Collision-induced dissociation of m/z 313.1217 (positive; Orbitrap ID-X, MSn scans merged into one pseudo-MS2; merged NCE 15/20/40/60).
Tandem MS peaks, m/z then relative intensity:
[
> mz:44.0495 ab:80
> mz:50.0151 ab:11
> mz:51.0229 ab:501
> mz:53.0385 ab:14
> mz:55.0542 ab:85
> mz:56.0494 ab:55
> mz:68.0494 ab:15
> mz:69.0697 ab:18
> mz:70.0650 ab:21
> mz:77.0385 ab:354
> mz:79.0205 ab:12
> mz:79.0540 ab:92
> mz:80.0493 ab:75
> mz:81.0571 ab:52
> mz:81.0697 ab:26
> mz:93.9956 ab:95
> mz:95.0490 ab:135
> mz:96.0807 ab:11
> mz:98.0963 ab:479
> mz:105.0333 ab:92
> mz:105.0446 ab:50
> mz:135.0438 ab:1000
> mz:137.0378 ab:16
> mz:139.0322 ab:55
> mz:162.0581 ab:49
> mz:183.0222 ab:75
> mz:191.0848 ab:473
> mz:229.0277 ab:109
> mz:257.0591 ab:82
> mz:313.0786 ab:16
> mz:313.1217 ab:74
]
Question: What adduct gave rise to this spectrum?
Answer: [M+H]+
Question: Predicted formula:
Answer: C14H20N2O4S
Question: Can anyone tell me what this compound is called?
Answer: N-(1,3-benzodioxol-5-ylmethyl)-1-azepanesulfonamide
Question: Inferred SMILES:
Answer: c1cc2c(cc1CNS(=O)(=O)N1CCCCCC1)OCO2
